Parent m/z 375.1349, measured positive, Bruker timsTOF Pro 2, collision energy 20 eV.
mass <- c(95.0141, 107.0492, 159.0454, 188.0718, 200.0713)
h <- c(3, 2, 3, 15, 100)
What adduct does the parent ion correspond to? [M+H]+
Possible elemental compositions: C22H18N2O4 (+2.6 ppm), C14H28ClO7P (+4.0 ppm), C12H24F2N4O3S2 (+4.9 ppm), C19H22N2O4S (-6.4 ppm); 116 CHNOPSFCl formulas within 10 ppm
Give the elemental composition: C22H18N2O4
Formula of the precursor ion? C22H19N2O4+
Identify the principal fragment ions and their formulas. 200.0713 C12H10NO2+, 188.0718 C11H10NO2+
To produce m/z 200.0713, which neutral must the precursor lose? C10H9NO2
Key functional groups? amide, benzene ring, furan
Inferred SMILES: O=C(NCc1ccc(NC(=O)c2ccco2)cc1)C1=Cc2ccccc2OC1
Substance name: N-{[4-(furan-2-amido)phenyl]methyl}-2H-chromene-3-carboxamide
